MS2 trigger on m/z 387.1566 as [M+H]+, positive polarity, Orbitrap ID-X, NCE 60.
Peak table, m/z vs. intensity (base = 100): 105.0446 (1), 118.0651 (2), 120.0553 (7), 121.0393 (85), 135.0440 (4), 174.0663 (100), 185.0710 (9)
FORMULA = C21H18N6O2
SMILES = Cc1c(C(=O)N2CC(c3nc(-c4ccncc4)no3)C2)cnn1-c1ccccc1
